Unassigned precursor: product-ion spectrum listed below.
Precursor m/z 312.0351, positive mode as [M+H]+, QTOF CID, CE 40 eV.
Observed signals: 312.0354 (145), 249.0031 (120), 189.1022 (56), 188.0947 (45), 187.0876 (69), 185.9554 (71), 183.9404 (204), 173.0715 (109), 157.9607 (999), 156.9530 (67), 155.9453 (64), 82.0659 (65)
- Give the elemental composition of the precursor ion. C12H15BrN3O2+
- Fragment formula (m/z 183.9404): C6H3BrNO+
- Neutral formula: C12H14BrN3O2
- Present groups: amide, pyridine, pyrrolidine, aryl bromide
- In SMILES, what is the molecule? CC1CN(C(=O)c2ccncc2Br)CC1C(N)=O
